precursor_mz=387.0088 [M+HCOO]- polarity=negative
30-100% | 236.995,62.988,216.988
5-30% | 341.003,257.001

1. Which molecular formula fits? C8H5F11O2
2. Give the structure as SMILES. O=C(O)CCC(F)(F)C(F)(F)C(F)(F)C(F)(F)C(F)(F)F
3. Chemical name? 2H,2H,3H,3H-Perfluorooctanoic acid
4. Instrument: Orbitrap ID-X
5. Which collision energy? 20% (normalized)
